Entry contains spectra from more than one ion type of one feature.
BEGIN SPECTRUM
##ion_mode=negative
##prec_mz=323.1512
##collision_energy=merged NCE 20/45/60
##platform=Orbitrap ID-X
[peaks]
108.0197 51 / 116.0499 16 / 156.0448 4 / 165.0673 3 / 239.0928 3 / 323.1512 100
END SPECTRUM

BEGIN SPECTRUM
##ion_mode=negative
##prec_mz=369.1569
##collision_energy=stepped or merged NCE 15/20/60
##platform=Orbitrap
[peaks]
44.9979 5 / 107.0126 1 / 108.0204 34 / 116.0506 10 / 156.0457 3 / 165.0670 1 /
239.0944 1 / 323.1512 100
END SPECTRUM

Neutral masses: 324.1585 from 323.1512 as [M-H]-; 324.1587 from 369.1569 as [M+HCOO]-.
Formula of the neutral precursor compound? C18H20N4O2
Fragment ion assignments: from the [M+HCOO]- precursor, 323.1512 C18H19N4O2-; 116.0506 C8H6N-; 108.0204 C4H2N3O-
Structure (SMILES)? O=C(Cn1ccc2ccccc21)Nc1cnn(C2CCOCC2)c1
